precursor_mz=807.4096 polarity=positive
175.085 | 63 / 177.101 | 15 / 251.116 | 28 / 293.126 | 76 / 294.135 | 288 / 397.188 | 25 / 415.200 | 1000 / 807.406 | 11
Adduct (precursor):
[2M+Na]+
Which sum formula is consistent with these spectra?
C24H28N2O3
Top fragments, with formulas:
415.200 C24H28N2NaO3+, 293.126 C16H18N2NaO2+, 175.085 C8H12N2NaO+
Unsaturation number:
12
Functional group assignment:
amide, lactam, benzene ring, piperidine
Assigned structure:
CCc1ccccc1OC(C(=O)N1CCCC2(CNC(=O)C2)C1)c1ccccc1
Assigned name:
7-[2-(2-ethylphenoxy)-2-phenylacetyl]-2,7-diazaspiro[4.5]decan-3-one
MS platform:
Bruker timsTOF Pro 2
Which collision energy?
20/40/60 eV combined
CCS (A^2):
278.9
